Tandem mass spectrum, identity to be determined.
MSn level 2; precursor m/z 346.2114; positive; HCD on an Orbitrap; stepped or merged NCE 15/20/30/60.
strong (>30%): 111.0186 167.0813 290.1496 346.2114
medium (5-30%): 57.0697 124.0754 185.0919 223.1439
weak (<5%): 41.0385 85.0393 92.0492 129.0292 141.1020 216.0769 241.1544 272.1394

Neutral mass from [M+H]+: 346.2114 - 1.0073 = 345.2041 Da.
14 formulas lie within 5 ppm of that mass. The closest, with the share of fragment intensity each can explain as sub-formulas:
C13H28N7O2P -0.2 ppm, 72%
C12H24FN9O2 +1.2 ppm, 72%
C19H27N3O3 -3.2 ppm, 100%
We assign C19H27N3O3, which fits the MS/MS peaks best (-3.2 ppm; RDBE = 8).
With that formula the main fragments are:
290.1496 C15H20N3O3+, loss of butene (C4H8)
223.1439 C12H19N2O2+, loss of C7H9NO
167.0813 C8H11N2O2+, loss of C11H17NO
124.0754 C7H10NO+, loss of C12H18N2O2
57.0697 C4H9+, loss of C15H19N3O3; butyl cation
Each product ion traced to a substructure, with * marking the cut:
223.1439 *C(=O)c1cn(CC(C)C)nc1OCC(C)C
124.0754 *Nc1cccc(OC)c1
Annotation: COc1cccc(NC(=O)c2cn(CC(C)C)nc2OCC(C)C)c1, C19H27N3O3
